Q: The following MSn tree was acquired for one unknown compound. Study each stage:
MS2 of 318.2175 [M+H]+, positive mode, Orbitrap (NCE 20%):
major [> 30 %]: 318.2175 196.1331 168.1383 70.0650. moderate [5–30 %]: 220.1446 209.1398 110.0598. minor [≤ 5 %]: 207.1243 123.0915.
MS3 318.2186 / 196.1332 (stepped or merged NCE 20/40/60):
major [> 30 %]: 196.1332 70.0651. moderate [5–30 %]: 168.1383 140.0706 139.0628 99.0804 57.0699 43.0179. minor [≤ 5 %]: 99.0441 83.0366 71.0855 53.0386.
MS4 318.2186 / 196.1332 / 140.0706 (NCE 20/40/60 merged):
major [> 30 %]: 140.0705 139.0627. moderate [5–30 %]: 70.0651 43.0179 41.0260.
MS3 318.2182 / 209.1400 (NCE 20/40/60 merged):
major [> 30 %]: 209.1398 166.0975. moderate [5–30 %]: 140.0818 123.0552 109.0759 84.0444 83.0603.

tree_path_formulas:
C18H28N3O2+, minus C7H10N2 gives C11H18NO2+, minus C4H8 gives C7H10NO2+
Anyone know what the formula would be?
C18H27N3O2
Any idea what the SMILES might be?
CCc1cccnc1NC(=O)C1CCCN1C(=O)CC(C)(C)C
